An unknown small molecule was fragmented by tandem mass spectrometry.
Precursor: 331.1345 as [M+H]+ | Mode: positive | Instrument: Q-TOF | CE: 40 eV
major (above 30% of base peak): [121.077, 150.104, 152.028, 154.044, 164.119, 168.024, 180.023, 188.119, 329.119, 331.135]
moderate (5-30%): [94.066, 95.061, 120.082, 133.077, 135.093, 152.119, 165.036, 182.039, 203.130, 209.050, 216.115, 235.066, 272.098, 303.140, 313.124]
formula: C15H18N6OS
smiles: Cc1nn2c(=O)cc(CN3CCC(c4ccn[nH]4)CC3)nc2s1
